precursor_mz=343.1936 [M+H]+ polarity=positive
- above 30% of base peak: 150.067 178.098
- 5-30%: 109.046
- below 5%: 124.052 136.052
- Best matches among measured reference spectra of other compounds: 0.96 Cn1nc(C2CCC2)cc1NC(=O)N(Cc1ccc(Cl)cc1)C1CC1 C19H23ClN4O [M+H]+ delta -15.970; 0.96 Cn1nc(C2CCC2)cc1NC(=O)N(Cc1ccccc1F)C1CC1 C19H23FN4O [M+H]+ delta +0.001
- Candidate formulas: C19H23FN4O (+2.1 ppm), C15H31FO5S (-3.8 ppm), C11H27FN6O3S (+4.0 ppm), C15H29ClF2N2O2 (-6.5 ppm), C13H28ClFN4O3 (+8.6 ppm); 42 CHNOPSFCl formulas within 10 ppm
- Anyone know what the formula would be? C19H23FN4O
- Can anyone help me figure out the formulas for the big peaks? 178.098 C9H12N3O+, 150.067 C7H8N3O+, 109.046 C7H6F+
- Diagnostic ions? 109.046 = fluorobenzyl
- Can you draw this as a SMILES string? Cn1nc(C2CCC2)cc1NC(=O)N(Cc1ccc(F)cc1)C1CC1
- Instrument: Bruker timsTOF Pro 2
- Collision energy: 40 eV
- Collision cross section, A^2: 189.6
